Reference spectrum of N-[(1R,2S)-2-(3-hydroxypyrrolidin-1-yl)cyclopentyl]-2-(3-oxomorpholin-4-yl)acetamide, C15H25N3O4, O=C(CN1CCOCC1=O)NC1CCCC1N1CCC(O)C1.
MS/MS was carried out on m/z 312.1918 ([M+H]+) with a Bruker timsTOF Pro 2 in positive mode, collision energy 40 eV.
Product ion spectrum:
30-100% | 225.124; 142.051; 114.056; 86.060
5-30% | 154.123; 84.081; 67.054
0-5% | 141.065
CCS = 168.9
